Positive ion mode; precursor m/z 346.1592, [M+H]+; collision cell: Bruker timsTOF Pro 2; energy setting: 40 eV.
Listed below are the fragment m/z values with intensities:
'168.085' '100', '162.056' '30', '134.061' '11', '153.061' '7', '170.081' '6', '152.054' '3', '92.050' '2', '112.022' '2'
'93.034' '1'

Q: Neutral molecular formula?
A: C18H23N3O2S
Q: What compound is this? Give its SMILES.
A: C(=O)(NCCc1nc(C(C)(C)C)cs1)c1cccc(NC(C)=O)c1
